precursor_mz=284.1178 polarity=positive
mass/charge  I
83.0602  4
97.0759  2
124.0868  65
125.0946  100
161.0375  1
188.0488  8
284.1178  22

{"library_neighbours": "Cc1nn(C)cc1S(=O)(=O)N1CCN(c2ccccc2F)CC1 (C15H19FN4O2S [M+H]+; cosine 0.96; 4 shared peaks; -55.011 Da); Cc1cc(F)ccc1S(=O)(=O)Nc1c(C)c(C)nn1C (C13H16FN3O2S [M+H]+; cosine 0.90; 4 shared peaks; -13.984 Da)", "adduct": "[M+H]+", "candidate_formulas": "C9H11F2N9 (-0.1 ppm), C11H17N5O2S (+0.8 ppm), C19H13N3 (-1.5 ppm); 10 CHNOPSFCl formulas within 5 ppm", "formula": "C11H17N5O2S", "smiles": "O=S(=O)(Nc1c(C)c(C)nn1C)c1cnn(CC)c1", "instrument": "Orbitrap ID-X", "collision_energy": "30% (normalized)"}
